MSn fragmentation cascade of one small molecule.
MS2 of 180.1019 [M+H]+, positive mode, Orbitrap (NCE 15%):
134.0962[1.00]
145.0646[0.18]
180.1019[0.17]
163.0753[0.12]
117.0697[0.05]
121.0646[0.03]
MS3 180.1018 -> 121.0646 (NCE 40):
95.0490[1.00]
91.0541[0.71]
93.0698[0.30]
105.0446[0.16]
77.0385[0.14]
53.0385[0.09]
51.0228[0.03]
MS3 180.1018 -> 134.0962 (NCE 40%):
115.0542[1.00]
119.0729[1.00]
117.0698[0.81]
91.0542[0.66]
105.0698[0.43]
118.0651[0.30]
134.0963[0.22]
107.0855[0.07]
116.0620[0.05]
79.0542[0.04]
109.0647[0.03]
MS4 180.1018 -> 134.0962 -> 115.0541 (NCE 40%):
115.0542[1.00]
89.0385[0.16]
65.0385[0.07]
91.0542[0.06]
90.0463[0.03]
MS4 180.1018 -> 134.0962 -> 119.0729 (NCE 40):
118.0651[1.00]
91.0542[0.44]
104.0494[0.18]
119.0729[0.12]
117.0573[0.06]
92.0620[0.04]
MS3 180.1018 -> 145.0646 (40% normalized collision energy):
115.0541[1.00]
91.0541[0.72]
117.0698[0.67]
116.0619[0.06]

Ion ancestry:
C10H14NO2+ -(C2H5NO)-> C8H9O+
C10H14NO2+ -(CH2O2)-> C9H12N+ -(H5N)-> C9H7+
C10H14NO2+ -(CH2O2)-> C9H12N+ -(CH3)-> C8H9N+
C10H14NO2+ -(H5NO)-> C10H9O+
formula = C10H13NO2
smiles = c1cccc(C)c1CC(N)C(=O)O
name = 2-Amino-3-(o-tolyl)propanoic acid
